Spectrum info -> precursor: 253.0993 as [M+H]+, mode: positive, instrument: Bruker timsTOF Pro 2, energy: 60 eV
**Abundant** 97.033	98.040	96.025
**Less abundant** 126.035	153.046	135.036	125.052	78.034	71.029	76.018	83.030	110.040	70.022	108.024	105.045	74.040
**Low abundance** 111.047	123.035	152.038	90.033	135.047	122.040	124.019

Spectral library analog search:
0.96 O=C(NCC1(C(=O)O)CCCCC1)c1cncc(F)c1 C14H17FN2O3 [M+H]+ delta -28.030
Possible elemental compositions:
C12H13FN2O3 (+4.0 ppm), C10H15F3N2S (+4.8 ppm), C15H12N2O2 (+8.5 ppm); 19 CHNOPSFCl formulas within 10 ppm
What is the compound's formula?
C12H13FN2O3
Assign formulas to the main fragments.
153.046 C7H6FN2O+; 135.036 C7H4FN2+; 126.035 C6H5FNO+; 125.052 C6H6FN2+; 98.040 C5H5FN+; 97.033 C5H4FN+; 96.025 C5H3FN+; 78.034 C5H4N+
Which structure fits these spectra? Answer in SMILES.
O=C(O)CN(CC1CC1)C(=O)c1cncc(F)c1
